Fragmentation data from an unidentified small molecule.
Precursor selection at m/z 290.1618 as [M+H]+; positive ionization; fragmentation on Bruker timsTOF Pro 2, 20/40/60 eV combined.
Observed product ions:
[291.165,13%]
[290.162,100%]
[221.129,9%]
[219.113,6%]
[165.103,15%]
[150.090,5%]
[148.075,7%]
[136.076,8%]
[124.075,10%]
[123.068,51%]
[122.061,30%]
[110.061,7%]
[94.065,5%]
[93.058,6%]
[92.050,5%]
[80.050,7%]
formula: C14H19N5O2
name: 4-[(4-methoxypyridin-2-yl)methyl]-2-[(1H-1,2,3-triazol-1-yl)methyl]morpholine
smiles: COc1ccnc(CN2CCOC(Cn3ccnn3)C2)c1
